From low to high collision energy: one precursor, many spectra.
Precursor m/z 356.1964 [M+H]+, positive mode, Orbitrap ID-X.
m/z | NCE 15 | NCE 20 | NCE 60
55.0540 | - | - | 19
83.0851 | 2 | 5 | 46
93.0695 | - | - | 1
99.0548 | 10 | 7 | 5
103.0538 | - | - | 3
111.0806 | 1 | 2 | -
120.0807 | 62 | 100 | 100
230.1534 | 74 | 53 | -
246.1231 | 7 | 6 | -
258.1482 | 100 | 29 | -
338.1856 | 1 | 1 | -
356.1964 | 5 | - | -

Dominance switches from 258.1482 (C16H20NO2+) to 120.0807 (C8H10N+) across the collision energy range.
1. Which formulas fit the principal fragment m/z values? 258.1482 C16H20NO2+; 230.1534 C15H20NO+; 120.0807 C8H10N+; 83.0851 C6H11+; 55.0540 C4H7+
2. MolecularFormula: C20H25N3O3
3. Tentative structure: Cc1cc(NC(=O)C(Cc2ccccc2)NC(=O)C2CCCCC2)no1
